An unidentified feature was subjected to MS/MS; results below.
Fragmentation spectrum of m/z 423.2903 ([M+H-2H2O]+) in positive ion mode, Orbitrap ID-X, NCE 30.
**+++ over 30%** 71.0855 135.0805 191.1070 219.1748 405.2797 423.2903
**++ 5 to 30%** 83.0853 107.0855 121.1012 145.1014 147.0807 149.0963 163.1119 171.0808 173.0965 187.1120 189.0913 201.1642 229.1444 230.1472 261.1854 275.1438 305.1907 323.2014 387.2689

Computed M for [M+H-2H2O]+: 423.2903 + 35.0139 = 458.3042
Even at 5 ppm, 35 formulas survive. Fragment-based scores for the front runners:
C25H43FO6 -0.5 ppm, 87%
C21H42N6O3S +0.5 ppm, 85%
C28H42O5 +2.0 ppm, 92%
C23H43ClN4O3 +3.9 ppm, 87%
C22H43N4O4P +4.3 ppm, 89%
Most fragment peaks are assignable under C28H42O5, so it is kept (+2.0 ppm, RDBE 8).
Taking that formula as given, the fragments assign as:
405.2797 C28H37O2+, loss of water (H2O)
219.1748 C15H23O+, loss of C13H16O2
191.1070 C12H15O2+, loss of C16H24O
189.0913 C12H13O2+, loss of C16H26O
163.1119 C11H15O+, loss of C17H24O2
135.0805 C9H11O+, loss of C19H28O2
71.0855 C5H11+, loss of C23H28O3
Give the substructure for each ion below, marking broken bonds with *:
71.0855 *C(C)C(C)C
Our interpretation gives 3,5,9,23-Tetrahydroxy-18,22-cycloergosta-6,8(14)-dien-11-one (C28H42O5): CC(C)C(C)C(O)C1CC23CC(=O)C4(O)C(=C2CCC3C1C)C=CC1(O)CC(O)CCC14C
Assign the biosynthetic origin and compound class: Terpenoids; Steroids; Ergostane steroids
Family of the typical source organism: Trichocomaceae
